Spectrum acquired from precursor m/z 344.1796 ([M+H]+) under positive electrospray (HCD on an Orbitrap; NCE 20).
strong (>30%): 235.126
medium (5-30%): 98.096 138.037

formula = C19H25N3OS
fragments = 235.126 C13H19N2S+, 138.037 C7H8NS+, 98.096 C6H12N+
smiles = Cc1cccnc1OCC1CCN(Cc2nc3c(s2)CCC3)CC1
name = 2-{[1-({4H,5H,6H-cyclopenta[d][1,3]thiazol-2-yl}methyl)piperidin-4-yl]methoxy}-3-methylpyridine
